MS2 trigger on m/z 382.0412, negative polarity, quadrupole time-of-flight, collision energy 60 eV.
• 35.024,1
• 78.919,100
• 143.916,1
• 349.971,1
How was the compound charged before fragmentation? [M+HCOO]-. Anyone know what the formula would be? C14H16BrN3O2. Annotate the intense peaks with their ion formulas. 78.919 Br-. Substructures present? urea, benzene ring, aryl bromide. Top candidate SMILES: Cc1noc(C)c1NC(=O)NC(C)c1ccccc1Br.
